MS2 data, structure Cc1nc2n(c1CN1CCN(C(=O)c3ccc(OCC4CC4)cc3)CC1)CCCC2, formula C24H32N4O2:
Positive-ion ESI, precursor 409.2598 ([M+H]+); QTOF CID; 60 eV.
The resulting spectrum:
mz_values = np.array([95.061,96.068,108.069,109.077,121.029,121.077,134.085,137.108,149.108])
intensity_values = np.array([4,2,4,4,16,9,3,33,100])
label = ["C5H7N2+","C5H8N2+","C6H8N2+","C6H9N2+","C7H5O2+","C7H9N2+","C8H10N2+","C8H13N2+","C9H13N2+"]
